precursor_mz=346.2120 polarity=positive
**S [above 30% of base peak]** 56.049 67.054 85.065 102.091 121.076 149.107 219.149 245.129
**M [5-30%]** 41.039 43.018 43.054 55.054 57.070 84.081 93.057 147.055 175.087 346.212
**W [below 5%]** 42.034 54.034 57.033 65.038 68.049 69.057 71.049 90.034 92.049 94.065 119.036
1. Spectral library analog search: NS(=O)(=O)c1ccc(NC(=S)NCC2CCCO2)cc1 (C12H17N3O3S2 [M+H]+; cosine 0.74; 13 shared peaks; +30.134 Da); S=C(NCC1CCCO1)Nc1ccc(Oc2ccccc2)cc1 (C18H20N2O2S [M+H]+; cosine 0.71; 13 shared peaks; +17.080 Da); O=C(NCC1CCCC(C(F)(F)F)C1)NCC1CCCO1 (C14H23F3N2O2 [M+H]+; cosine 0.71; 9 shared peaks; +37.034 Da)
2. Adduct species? [M+H]+
3. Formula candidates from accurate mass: C16H31ClF3NO (+0.3 ppm), C14H28ClN7O (+1.0 ppm), C13H28N7O2P (+1.5 ppm), C19H27N3O3 (-1.5 ppm), C10H29FN7O3P (-1.8 ppm); 15 CHNOPSFCl formulas within 5 ppm
4. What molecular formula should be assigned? C19H27N3O3
5. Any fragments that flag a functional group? 57.070 = butyl cation
6. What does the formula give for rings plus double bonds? 8
7. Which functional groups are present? amide; urea; benzene ring
8. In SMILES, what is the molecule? CC(C)C(=O)N1CCCc2ccc(NC(=O)NCC3CCCO3)cc21
9. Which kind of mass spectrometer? Orbitrap ID-X, MSn scans merged into one pseudo-MS2
10. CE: merged NCE 20/30/40/60
